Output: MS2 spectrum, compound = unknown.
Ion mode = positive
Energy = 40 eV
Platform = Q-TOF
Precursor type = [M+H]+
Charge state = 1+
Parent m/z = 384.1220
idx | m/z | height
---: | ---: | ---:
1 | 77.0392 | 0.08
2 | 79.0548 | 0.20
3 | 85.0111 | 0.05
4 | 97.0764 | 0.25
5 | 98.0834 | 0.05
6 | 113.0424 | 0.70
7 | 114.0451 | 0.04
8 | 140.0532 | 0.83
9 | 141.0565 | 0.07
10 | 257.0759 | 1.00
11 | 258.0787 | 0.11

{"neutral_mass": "383.1137", "precursor_ion": "C17H23FN3O2S2+", "fragments": "257.0759 C11H14FN2O2S+; 140.0532 C7H10NS+; 97.0764 C5H9N2+", "formula": "C17H22FN3O2S2", "rdbe": "8", "smiles": "CC(C)c1cnc(CN2CCN(S(=O)(=O)c3ccc(F)cc3)CC2)s1"}
